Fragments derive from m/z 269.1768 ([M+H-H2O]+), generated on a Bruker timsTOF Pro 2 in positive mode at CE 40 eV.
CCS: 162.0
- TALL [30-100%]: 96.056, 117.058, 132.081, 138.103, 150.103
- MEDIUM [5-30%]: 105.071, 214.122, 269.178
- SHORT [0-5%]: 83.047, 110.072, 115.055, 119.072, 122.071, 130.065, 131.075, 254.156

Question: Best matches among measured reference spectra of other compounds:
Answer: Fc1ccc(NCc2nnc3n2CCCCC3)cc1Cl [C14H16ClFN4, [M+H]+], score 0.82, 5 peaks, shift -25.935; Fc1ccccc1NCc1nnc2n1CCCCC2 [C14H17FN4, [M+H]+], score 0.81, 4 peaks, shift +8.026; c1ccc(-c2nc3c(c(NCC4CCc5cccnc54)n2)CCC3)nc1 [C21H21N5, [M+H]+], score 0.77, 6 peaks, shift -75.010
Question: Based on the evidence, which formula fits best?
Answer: C16H22N4O
Question: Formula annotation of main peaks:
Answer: 150.103 C8H12N3+; 138.103 C7H12N3+; 132.081 C9H10N+
Question: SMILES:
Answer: Cc1ccc(CO)cc1NCc1nnc2n1CCCCC2
